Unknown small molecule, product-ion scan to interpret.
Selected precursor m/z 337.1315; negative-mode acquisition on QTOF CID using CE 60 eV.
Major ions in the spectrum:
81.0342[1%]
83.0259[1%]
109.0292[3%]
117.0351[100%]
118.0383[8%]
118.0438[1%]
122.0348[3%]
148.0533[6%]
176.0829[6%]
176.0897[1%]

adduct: [M-H]-
formula: C18H18N4O3
smiles: O=C(NC1CCCN(c2ncc[nH]c2=O)C1)c1cc2ccccc2o1
